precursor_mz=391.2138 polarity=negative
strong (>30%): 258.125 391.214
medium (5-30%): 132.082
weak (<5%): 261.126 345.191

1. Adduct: [M-H]-
2. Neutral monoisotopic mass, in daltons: 392.2212
3. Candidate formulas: C23H28N4O2 (-0.4 ppm), C18H28F4N4O (+2.9 ppm), C20H34F2O3S (+3.6 ppm), C15H29FN6O5 (+7.0 ppm); 57 CHNOPSFCl formulas within 10 ppm
4. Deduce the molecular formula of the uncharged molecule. C23H28N4O2
5. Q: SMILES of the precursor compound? O=C(NC1CCN(CC(=O)Nc2ccccc2)CC1)C1CCCc2cccnc21
6. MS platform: Bruker timsTOF Pro 2
7. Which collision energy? 20 eV
8. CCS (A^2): 208.7
